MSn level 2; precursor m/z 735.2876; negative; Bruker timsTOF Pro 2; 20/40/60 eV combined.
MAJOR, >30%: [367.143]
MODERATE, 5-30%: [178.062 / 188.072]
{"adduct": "[2M-H]-", "neutral_mass": "368.1485", "formula": "C19H20N4O4", "fragments": "188.072 C11H10NO2-, 178.062 C8H8N3O2-", "smiles": "Cc1cc(C)cc(C(=O)NCC(=O)Nc2cc(C(N)=O)cc(C(N)=O)c2)c1"}
